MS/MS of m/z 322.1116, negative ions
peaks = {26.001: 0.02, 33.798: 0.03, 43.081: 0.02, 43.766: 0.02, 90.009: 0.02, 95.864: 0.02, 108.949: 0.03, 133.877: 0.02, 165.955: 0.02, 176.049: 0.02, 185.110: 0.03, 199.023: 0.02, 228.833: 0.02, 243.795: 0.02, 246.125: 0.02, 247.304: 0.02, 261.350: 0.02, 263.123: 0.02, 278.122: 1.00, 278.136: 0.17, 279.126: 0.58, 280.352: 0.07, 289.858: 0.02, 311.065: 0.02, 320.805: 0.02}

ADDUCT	[M-H]-
CANDIDATE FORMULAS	C16H21NO4S (-0.8 ppm), C10H20F3NO7 (-1.0 ppm), C7H20F3N7S2 (+4.7 ppm), C18H23Cl2N (-5.8 ppm); 44 CHNOPSFCl formulas within 10 ppm
FORMULA	C16H21NO4S
SMILES	O=C(O)c1ccc(C(=O)N2CCC(OC3CCCC3)CC2)s1
INSTRUMENT	Bruker timsTOF Pro 2
COLLISION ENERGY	40 eV
CCS	202.2
